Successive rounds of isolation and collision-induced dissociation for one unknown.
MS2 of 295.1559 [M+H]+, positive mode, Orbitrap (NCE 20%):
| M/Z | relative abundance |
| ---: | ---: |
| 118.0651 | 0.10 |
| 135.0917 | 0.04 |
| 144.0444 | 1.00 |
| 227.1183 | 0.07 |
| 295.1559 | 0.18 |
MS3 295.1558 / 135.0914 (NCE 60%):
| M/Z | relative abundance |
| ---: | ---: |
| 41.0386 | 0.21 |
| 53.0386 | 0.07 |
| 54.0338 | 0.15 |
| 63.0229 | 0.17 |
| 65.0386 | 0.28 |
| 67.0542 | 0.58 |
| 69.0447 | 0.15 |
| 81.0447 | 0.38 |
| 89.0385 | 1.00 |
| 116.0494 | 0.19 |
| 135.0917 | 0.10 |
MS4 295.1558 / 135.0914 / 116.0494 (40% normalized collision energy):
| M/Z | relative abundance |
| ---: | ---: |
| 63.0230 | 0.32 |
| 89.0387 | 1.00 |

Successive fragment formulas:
C17H19N4O+, minus C9H8N2O gives C8H11N2+, minus H5N gives C8H6N+
formula	C17H18N4O
smiles	O=C(NC1CC(Cn2cccn2)C1)c1cc2ccccn2c1
